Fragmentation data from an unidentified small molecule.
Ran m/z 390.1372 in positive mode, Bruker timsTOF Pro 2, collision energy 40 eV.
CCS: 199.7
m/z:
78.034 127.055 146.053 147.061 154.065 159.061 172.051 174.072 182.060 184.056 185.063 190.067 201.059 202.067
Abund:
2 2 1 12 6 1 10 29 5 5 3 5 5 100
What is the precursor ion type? [M+H]+
Precursor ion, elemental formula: C21H17FN5O2+
Identify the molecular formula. C21H16FN5O2
In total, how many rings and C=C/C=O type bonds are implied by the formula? 16
SMILES: c1cc(F)cc(Oc2ncccc2CNC(=O)c2cnn(-c3ccccc3)n2)c1
What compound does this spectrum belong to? N-{[2-(3-fluorophenoxy)pyridin-3-yl]methyl}-2-phenyl-2H-1,2,3-triazole-4-carboxamide
